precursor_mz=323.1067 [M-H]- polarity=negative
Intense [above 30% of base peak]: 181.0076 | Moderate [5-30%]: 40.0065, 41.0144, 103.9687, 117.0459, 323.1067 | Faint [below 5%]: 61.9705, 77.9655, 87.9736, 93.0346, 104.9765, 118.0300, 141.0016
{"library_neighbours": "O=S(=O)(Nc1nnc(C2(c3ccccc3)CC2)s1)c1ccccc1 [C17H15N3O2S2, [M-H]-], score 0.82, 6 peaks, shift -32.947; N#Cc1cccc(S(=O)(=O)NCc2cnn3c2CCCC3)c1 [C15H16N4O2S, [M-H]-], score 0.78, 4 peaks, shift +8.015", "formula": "C15H20N2O4S", "precursor_ion": "C15H19N2O4S-", "groups": "carboxylic acid; nitrile; sulfonamide; benzene ring", "smiles": "CC(C)(C)CC(CC(=O)O)NS(=O)(=O)c1ccccc1C#N", "instrument": "Orbitrap ID-X, MSn scans merged into one pseudo-MS2", "collision_energy": "NCE 20/40/45/60 merged"}
